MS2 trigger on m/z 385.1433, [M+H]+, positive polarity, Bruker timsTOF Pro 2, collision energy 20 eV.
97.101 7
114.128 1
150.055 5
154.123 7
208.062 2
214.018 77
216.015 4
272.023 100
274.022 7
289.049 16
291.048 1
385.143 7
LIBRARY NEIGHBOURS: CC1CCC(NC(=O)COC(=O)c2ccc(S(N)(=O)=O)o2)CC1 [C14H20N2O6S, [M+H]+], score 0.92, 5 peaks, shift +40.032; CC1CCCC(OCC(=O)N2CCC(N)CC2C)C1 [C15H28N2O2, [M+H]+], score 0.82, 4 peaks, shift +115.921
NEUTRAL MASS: 384.1355
FORMULA: C17H24N2O6S
FRAGMENTS: 289.049 C10H13N2O6S+; 272.023 C10H10NO6S+; 214.018 C8H8NO4S+; 154.123 C9H16NO+; 150.055 C8H8NO2+; 97.101 C7H13+
GROUPS: ester; amide; sulfonamide; furan
SMILES: O=C(COC(=O)c1ccc(S(=O)(=O)NC2CC2)o1)NC1CCCCCC1
